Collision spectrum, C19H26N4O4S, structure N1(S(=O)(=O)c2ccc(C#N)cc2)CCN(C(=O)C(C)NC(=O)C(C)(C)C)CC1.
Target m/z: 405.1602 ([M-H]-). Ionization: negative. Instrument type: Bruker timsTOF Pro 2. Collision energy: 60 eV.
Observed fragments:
64.971 (6)
90.036 (3)
100.078 (25)
102.032 (3)
102.035 (16)
116.051 (4)
117.046 (100)
117.052 (30)
118.027 (6)
118.030 (25)
118.032 (10)
126.093 (4)
154.085 (13)
154.090 (51)
165.994 (25)
165.997 (6)
166.000 (8)
181.009 (6)
197.126 (4)
197.129 (13)
CCS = 190.7
